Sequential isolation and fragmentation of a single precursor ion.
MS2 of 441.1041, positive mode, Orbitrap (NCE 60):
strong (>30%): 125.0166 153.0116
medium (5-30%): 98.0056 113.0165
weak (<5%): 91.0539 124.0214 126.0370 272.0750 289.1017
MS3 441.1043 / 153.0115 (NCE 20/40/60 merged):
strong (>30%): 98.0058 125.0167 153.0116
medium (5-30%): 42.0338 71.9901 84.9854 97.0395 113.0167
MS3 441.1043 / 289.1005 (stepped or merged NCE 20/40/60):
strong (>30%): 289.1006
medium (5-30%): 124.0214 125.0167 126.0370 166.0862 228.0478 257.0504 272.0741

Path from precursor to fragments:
C21H21N4O3S2+, minus C15H16N2O2S gives C6H5N2OS+
C21H21N4O3S2+, minus C6H4N2OS gives C15H17N2O2S+
1. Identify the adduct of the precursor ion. [M+H]+
2. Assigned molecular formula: C21H20N4O3S2
3. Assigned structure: COc1cccc(C2CC(c3cccs3)=NN2C(=O)CSc2ncccn2)c1OC
